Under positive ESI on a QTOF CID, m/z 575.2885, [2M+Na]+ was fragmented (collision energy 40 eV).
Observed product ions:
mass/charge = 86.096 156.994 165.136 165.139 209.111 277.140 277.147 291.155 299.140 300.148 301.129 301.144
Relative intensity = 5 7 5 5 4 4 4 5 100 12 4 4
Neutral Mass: 276.1508
Formula: C12H24N2O3S
Fragments: 299.140 C12H24N2NaO3S+; 165.139 C10H17N2+; 165.136 C8H18N2Na+; 156.994 C4H6NaO3S+; 86.096 C5H12N+
Smiles: CCS(=O)(=O)CC(=O)N1CCN(C)CC1C(C)C
Name: 2-(ethanesulfonyl)-1-[4-methyl-2-(propan-2-yl)piperazin-1-yl]ethan-1-one
